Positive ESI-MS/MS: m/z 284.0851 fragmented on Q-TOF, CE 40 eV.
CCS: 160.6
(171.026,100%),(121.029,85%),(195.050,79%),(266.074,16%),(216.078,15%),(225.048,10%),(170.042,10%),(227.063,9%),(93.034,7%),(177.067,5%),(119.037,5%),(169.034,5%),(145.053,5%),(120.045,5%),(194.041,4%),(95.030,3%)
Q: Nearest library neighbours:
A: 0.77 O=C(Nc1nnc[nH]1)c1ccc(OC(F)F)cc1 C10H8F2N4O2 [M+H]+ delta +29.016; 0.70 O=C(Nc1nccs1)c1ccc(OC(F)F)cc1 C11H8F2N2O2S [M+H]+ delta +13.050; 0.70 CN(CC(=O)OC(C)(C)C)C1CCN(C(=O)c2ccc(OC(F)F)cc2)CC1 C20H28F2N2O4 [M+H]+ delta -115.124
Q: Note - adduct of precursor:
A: [M+H]+
Q: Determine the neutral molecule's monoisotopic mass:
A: 283.0768
Q: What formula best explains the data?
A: C12H11F2N3O3
Q: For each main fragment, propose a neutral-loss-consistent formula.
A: 266.074 C12H10F2N3O2+, 227.063 C10H9F2N2O2+, 225.048 C10H7F2N2O2+
Q: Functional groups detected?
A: amide, benzene ring
Q: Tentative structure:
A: c1cc(OC(F)F)ccc1-c1nc(CC(=O)NC)no1
